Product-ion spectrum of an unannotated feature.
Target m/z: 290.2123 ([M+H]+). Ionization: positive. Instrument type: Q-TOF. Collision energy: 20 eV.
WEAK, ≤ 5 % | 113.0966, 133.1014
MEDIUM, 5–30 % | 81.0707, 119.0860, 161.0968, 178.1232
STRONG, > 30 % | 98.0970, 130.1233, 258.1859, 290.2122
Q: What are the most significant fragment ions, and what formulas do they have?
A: 258.1859 C17H24NO+; 178.1232 C11H16NO+; 130.1233 C7H16NO+; 119.0860 C9H11+; 98.0970 C6H12N+
Q: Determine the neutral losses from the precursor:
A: CH4O (methanol) to 258.1859
Q: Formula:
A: C18H27NO2
Q: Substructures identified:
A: amide, methoxy, benzene ring
Q: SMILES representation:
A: COC1CCCCC1NC(=O)CCc1ccc(C)cc1C
Q: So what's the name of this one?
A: 3-(2,4-dimethylphenyl)-N-[(1S,2S)-2-methoxycyclohexyl]propanamide
